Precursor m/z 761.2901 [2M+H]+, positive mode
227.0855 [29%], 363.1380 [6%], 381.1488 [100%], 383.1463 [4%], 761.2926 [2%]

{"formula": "C18H24N2O5S", "groups": "carboxylic acid; amide; aniline nitrogen; sulfonamide; benzene ring", "smiles": "Cc1ccc(NC(=O)C2CCCC(C(=O)O)C2)cc1N1CCCS1(=O)=O", "name": "3-{[3-(1,1-dioxo-1lambda6,2-thiazolidin-2-yl)-4-methylphenyl]carbamoyl}cyclohexane-1-carboxylic acid", "instrument": "Bruker timsTOF Pro 2", "collision_energy": "20 eV", "ccs": "253.6"}
